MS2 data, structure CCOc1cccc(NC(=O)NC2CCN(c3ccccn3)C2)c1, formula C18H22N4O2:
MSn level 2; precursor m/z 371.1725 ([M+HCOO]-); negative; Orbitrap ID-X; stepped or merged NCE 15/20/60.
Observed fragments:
136.076	999	C8H10NO-
325.167	970	C18H21N4O2-
44.998	672
107.037	620
108.045	120	C6H6NO-
371.173	20
